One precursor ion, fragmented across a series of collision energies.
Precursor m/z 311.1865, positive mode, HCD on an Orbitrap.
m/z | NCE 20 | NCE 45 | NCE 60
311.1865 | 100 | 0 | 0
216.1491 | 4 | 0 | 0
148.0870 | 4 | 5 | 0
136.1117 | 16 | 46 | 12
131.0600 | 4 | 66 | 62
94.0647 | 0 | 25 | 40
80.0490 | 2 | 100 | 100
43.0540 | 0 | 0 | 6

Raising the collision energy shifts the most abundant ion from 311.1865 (C18H23N4O+) to 80.0490 (C5H6N+).
Which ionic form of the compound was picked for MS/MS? [M+H]+. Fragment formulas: 136.1117 C9H14N+, 131.0600 C8H7N2+, 94.0647 C6H8N+, 80.0490 C5H6N+. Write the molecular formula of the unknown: C18H22N4O. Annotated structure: CC(C)CC(C(=O)NCc1nc2ccccc2[nH]1)n1cccc1. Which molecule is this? N-(1H-benzimidazol-2-ylmethyl)-4-methyl-2-(1H-pyrrol-1-yl)pentanamide.
